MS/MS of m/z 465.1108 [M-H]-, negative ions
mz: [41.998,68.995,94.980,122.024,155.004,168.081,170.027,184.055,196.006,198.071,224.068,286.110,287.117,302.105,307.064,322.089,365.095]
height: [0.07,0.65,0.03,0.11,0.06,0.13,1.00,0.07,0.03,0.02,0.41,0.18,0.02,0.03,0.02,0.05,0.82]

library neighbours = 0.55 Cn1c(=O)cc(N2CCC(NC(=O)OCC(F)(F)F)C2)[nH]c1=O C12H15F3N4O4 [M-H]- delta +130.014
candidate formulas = C15H22N4O13 (-0.6 ppm), C22H21F3N2O4S (+1.4 ppm), C21H32Cl2O3S2 (+2.3 ppm), C12H22F4N8O3S2 (-2.5 ppm); 192 CHNOPSFCl formulas within 5 ppm
formula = C22H21F3N2O4S
fragments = 196.006 C8H6NO3S-; 68.995 CF3-; 41.998 CNO-
class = Anilides
name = Esaxerenone
smiles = Cc1c(C(=O)Nc2ccc(S(C)(=O)=O)cc2)cn(CCO)c1-c1ccccc1C(F)(F)F
instrument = Orbitrap ID-X
collision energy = 45% (normalized)
